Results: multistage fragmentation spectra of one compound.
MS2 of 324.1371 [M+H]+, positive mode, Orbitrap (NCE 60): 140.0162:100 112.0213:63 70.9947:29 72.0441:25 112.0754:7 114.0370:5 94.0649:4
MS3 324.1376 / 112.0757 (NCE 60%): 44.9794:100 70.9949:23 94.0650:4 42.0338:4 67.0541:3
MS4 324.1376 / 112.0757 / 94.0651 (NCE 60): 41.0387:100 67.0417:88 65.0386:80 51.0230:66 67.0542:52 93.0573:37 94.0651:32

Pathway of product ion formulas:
C15H22N3O3S+, minus C9H12N2O2S gives C6H10NO+, minus H2O gives C6H8N+
FORMULA	C15H21N3O3S
SMILES	Cc1nc(C)c(C(=O)N2C(C(=O)N(C)C)CC3OCCC32)s1
